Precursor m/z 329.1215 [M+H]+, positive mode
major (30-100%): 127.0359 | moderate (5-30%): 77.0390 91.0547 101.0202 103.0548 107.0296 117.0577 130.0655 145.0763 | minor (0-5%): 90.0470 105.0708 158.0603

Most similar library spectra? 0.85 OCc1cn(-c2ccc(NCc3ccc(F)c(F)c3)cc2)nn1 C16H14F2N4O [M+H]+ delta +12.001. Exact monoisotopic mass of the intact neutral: 328.1136. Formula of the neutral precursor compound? C17H14F2N4O. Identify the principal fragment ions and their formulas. 127.0359 C7H5F2+; 107.0296 C7H4F+; 91.0547 C7H7+. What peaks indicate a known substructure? 91.0547 = benzyl/tropylium, 77.0390 = phenyl. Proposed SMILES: Cc1cccc(-n2cc(C(=O)NCc3cc(F)ccc3F)nn2)c1. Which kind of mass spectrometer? Bruker timsTOF Pro 2. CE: 60 eV. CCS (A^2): 182.9.
